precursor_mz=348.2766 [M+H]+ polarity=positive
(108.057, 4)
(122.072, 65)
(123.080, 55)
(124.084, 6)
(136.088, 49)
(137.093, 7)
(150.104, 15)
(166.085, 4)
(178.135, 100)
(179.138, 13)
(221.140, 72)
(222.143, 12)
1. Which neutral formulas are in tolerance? C16H34FN5O2 (-1.0 ppm), C19H33N5O (+2.3 ppm), C17H38N3O2P (-2.4 ppm), C18H38ClN3O (-2.9 ppm), C18H37NO5 (+6.2 ppm); 7 CHNOPSFCl formulas within 10 ppm
2. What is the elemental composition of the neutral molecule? C19H33N5O
3. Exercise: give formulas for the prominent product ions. 221.140 C11H17N4O+; 178.135 C10H16N3+; 136.088 C7H10N3+; 123.080 C8H11O+; 122.072 C6H8N3+
4. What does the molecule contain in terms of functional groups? urea
5. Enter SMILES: CC1CCC(NC(=O)NCCCc2nnc3n2CCCCC3)C(C)C1
6. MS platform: Bruker timsTOF Pro 2
7. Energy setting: 60 eV
8. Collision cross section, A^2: 196.8
